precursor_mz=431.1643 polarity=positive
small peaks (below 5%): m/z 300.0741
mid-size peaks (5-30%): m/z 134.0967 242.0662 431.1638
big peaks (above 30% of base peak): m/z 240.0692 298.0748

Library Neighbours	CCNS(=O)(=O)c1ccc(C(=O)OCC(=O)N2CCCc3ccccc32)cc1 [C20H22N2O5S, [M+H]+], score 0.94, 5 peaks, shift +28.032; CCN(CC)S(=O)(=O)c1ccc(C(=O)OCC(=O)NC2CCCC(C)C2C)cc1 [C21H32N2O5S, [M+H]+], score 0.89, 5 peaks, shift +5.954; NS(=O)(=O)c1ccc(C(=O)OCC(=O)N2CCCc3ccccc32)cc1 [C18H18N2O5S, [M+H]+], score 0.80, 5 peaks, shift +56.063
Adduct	[M+H]+
Formula	C22H26N2O5S
Precursor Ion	C22H27N2O5S+
Fragments	298.0748 C13H16NO5S+, 240.0692 C11H14NO3S+, 134.0967 C9H12N+
Smiles	C(C)N(CC)S(=O)(=O)c1ccc(C(=O)OCC(=O)N2c3ccccc3CC2C)cc1
Instrument	Bruker timsTOF Pro 2
Collision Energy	20 eV
Ccs	212.7
